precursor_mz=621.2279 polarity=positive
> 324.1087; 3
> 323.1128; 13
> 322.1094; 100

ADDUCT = [2M+Na]+
NEUTRAL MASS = 299.1191
FORMULA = C14H21NO4S
FRAGMENTS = 322.1094 C14H21NNaO4S+
INSTRUMENT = Bruker timsTOF Pro 2
COLLISION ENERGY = 60 eV
CCS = 238.7
